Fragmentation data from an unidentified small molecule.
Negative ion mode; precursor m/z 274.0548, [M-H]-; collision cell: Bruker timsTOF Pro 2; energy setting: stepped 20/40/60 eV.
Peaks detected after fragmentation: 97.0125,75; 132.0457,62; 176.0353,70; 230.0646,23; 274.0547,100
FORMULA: C14H13NO3S
GROUPS: carboxylic acid, amide, benzene ring, thiophene
SMILES: Cc1ccc(C(=O)Nc2ccc(C(=O)O)c(C)c2)s1
NAME: 2-methyl-4-(5-methylthiophene-2-amido)benzoic acid
